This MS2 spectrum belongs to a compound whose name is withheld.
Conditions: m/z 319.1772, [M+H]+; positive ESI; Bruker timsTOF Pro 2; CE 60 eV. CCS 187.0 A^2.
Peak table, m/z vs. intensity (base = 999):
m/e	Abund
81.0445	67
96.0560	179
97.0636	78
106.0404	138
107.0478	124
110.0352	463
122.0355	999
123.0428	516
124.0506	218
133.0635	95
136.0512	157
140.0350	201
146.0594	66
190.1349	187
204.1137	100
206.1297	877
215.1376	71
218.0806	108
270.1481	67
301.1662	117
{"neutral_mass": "318.1692", "precursor_ion": "C16H23N4O3+", "fragments": "206.1297 C11H16N3O+, 190.1349 C11H16N3+, 140.0350 C6H6NO3+, 136.0512 C6H6N3O+, 124.0506 C5H6N3O+, 122.0355 C5H4N3O+, 110.0352 C4H4N3O+, 96.0560 C4H6N3+", "formula": "C16H22N4O3", "rdbe": "8", "groups": "amide, methoxy, pyrazole", "smiles": "o1nc(C(=O)Nc2cc(CC3CCCCC3)n[nH]2)cc1COC"}
